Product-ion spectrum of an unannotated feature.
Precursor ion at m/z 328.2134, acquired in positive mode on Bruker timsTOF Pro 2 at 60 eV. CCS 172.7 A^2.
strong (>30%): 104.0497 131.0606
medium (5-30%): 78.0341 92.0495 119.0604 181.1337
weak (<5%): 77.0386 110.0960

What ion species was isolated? [M+H]+. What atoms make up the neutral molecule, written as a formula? C18H25N5O. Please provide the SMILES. C1CN(C)CC2(C1)CCN(C(=O)NCc1cnn3ccccc13)C2.
